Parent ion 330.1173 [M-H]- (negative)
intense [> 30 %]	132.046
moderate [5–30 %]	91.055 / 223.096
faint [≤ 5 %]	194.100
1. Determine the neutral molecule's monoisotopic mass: 331.1242
2. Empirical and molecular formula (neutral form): C18H21NO3S
3. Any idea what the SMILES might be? COCCS(=O)Cc1cccc(NC(=O)c2cccc(C)c2)c1
4. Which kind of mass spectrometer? Bruker timsTOF Pro 2
5. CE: 60 eV
6. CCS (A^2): 183.3
